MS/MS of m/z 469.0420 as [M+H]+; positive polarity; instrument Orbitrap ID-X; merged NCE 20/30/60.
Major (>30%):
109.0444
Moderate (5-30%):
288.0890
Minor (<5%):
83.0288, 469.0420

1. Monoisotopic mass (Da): 468.0346
2. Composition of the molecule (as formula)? C20H14BrFN6O2
3. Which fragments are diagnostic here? 109.0444 = fluorobenzyl
4. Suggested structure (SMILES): Cn1c(=O)[nH]c(=O)c2c1n1c(-c3ccc(Br)cc3)nnc1n2Cc1ccc(F)cc1
